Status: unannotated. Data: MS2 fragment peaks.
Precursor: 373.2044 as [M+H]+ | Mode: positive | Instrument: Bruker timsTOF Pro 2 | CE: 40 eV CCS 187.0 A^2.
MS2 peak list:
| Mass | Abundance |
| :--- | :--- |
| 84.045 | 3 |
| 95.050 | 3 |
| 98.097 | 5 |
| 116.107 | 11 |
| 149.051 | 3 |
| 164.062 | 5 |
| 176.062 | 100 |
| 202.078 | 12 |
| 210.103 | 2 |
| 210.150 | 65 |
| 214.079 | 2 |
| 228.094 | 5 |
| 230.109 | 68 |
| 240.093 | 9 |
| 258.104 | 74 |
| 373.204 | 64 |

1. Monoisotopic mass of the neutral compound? 372.1962
2. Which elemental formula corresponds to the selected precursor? C20H26FN4O2+
3. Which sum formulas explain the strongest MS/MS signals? 258.104 C14H13FN3O+; 230.109 C13H13FN3+; 210.150 C12H20NO2+; 202.078 C11H9FN3+; 176.062 C9H7FN3+
4. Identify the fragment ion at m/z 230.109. C13H13FN3+
5. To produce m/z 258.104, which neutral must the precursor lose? C6H13NO
6. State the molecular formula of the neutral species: C20H25FN4O2
7. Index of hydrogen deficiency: 10
8. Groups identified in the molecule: amide; aniline nitrogen; benzene ring; piperidine; morpholine; pyrimidine; aryl fluoride
9. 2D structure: CC1CN(C(=O)C2CCN(c3ncnc4cccc(F)c34)CC2)CC(C)O1
